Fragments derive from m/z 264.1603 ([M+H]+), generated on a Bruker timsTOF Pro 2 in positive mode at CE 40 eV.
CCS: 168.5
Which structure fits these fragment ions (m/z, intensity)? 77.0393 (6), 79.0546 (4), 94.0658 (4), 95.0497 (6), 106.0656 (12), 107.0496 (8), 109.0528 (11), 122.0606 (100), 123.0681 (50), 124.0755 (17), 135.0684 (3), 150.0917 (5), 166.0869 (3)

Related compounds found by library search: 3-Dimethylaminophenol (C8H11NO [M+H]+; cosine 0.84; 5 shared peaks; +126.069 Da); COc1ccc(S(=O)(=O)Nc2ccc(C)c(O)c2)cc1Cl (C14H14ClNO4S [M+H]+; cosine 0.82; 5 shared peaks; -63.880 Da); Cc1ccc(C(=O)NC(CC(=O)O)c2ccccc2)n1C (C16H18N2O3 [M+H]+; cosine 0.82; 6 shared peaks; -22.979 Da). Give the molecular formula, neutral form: C15H21NO3. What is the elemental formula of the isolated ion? C15H22NO3+. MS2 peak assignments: 124.0755 C7H10NO+; 123.0681 C7H9NO+; 122.0606 C7H8NO+. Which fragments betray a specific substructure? 77.0393 = phenyl. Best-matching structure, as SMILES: C1CCC1CC(=O)Nc1ccc(OCCO)c(C)c1.
